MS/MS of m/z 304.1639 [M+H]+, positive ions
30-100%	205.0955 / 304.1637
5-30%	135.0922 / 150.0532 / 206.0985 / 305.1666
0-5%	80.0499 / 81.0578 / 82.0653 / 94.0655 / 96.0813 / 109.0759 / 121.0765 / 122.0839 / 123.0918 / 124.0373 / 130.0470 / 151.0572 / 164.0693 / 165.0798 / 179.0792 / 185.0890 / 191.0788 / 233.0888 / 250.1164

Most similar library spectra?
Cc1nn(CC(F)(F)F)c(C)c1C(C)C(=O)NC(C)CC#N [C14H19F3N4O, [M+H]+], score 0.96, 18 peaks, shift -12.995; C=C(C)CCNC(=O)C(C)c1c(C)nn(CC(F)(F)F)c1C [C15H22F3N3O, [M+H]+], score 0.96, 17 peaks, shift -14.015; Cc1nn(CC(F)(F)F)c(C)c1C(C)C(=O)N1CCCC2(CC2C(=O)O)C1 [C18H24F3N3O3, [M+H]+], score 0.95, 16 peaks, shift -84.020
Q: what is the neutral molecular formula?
C14H20F3N3O
Groups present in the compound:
amide; pyrazole; trifluoromethyl
Proposed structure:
C(C)(C=C)NC(=O)C(C)c1c(C)nn(CC(F)(F)F)c1C
MS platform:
Bruker timsTOF Pro 2
Which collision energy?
20/40/60 eV combined
CCS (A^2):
170.2
